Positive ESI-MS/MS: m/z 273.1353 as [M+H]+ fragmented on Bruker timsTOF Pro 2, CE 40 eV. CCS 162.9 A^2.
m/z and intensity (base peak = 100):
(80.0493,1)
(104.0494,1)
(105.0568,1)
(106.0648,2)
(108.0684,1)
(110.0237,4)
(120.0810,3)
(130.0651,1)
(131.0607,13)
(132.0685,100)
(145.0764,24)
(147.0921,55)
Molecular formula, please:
C14H16N4O2
Which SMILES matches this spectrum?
Cc1ccnc(C(NC(=O)c2cc(C)on2)C2CC2)n1
